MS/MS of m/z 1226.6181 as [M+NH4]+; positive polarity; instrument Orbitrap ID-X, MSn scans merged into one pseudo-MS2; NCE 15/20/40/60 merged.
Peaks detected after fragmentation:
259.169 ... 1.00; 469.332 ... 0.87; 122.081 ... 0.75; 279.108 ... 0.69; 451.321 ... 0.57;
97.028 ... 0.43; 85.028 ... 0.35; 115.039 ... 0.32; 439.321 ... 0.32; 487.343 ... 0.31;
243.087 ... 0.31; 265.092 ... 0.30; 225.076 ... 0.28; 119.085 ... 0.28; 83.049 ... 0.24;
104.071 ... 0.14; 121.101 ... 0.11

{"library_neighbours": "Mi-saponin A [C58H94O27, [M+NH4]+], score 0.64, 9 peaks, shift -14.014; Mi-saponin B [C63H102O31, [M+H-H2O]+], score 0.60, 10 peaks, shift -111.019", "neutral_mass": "1208.5826", "formula": "C57H92O27", "fragments": "279.108 C11H19O8+, 265.092 C10H17O8+, 243.087 C11H15O6+, 115.039 C5H7O3+, 97.028 C5H5O2+, 85.028 C4H5O2+", "class": "Lipids and lipid-like molecules > Prenol lipids > Terpene glycosides", "np_class": "Terpenoids; Triterpenoids", "smiles": "C1(O)C(OC2C(O)CC3(C)C(C(O)CC4(C)C3CC=C3C5CC(C)(C)CCC5(C(=O)OC5OCC(O)C(O)C5OC5OC(C)C(OC6OCC(O)C(OC7OCC(O)(CO)C7O)C6O)C(O)C5O)CCC34C)C2(C)CO)OC(CO)C(O)C1O", "name": "Butyroside A", "main_family": "Sapotaceae"}
